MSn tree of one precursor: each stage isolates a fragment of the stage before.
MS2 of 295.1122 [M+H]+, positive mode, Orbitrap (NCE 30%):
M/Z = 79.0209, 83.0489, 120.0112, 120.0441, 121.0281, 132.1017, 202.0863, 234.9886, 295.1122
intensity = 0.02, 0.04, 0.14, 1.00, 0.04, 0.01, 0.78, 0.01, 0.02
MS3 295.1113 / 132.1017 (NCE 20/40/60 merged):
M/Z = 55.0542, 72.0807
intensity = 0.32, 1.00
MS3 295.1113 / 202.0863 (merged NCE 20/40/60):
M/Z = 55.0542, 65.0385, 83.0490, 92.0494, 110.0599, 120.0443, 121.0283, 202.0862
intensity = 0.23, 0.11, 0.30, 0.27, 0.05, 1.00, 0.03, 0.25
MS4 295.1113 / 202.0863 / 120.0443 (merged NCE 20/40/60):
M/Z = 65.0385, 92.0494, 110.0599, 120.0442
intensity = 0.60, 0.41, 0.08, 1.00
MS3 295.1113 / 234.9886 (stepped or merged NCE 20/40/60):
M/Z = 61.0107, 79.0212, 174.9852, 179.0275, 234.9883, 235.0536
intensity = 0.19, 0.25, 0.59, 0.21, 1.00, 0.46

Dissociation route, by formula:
C14H19N2O3S+, minus C2H7NOS gives C12H12NO2+, minus C5H6O gives C7H6NO+
Which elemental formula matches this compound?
C14H18N2O3S
Candidate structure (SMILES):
CC1CC1C(=O)Nc1ccc(C(=O)N=S(C)(C)=O)cc1
What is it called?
N-[dimethyl(oxo)-lambda6-sulfanylidene]-4-(2-methylcyclopropaneamido)benzamide
